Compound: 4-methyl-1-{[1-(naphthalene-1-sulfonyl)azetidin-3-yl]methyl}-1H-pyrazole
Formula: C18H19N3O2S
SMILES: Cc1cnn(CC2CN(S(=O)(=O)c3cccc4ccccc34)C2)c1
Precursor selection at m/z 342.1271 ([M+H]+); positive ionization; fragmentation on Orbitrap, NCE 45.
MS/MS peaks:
95.060 , 64 (C5H7N2+) / 121.075 , 1000 (C7H9N2+) / 122.083 , 479 (C7H10N2+) / 123.091 , 36 (C7H11N2+) / 131.085 , 60 / 135.091 , 34 (C8H11N2+) / 139.030 , 32 / 145.064 , 100 / 150.102 , 53 (C8H12N3+) / 155.060 , 92 / 159.079 , 50 / 177.036 , 30 / 191.016 , 66 (C10H7O2S+) / 342.126 , 495 (C18H20N3O2S+)
